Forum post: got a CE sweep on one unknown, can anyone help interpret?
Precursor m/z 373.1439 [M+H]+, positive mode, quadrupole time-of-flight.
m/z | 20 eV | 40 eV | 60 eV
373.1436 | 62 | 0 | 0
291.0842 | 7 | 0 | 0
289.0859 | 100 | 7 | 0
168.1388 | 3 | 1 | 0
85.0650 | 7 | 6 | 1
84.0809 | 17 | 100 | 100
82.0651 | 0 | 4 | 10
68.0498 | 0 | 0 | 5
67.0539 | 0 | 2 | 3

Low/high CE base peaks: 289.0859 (C11H17N2O5S+) / 84.0809 (C5H10N+).
{"fragments": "289.0859 C11H17N2O5S+, 84.0809 C5H10N+, 82.0651 C5H8N+", "formula": "C16H24N2O6S", "smiles": "COC(=O)c1coc(S(=O)(=O)NC2CCN(C(=O)CC(C)C)CC2)c1"}
